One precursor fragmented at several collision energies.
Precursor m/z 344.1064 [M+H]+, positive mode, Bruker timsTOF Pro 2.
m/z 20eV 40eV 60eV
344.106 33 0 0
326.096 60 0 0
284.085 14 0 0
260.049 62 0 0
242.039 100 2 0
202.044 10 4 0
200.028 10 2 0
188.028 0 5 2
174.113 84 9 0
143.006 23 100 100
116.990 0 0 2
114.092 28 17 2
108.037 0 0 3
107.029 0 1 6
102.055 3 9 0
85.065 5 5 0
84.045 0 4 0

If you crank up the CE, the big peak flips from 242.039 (C11H10ClFNO2+) to 143.006 (C7H5ClF+).
1. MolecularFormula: C16H19ClFNO4
2. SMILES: O=C(O)CCN(C(=O)Cc1c(F)cccc1Cl)C1CCOCC1
